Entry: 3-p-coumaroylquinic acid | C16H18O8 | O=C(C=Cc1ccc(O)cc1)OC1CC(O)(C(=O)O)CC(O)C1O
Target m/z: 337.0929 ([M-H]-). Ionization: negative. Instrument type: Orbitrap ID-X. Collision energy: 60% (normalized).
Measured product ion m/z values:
119.0503 (100), 93.0346 (12), 163.0401 (10), 191.0559 (9), 85.0295 (6), 111.0452 (5), 83.0502 (3)
